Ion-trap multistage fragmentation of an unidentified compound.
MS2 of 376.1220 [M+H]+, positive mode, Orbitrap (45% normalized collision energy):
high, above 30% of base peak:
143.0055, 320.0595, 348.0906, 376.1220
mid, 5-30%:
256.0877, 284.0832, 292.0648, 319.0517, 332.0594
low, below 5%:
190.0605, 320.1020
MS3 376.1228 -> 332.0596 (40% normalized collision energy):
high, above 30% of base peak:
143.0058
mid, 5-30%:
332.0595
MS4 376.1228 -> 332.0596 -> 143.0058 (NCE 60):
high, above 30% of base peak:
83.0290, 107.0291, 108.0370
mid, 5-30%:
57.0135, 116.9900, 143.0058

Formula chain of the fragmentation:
C19H20ClFN3O2+ -(C3H8)-> C16H12ClFN3O2+ -(C9H7N3O2)-> C7H5ClF+
Determine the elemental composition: C19H19ClFN3O2
Name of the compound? N-(2-chloro-6-fluorobenzyl)-6,7-diethoxyquinazolin-4-amine
Structure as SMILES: c1(NCc2c(F)cccc2Cl)ncnc2cc(OCC)c(OCC)cc12
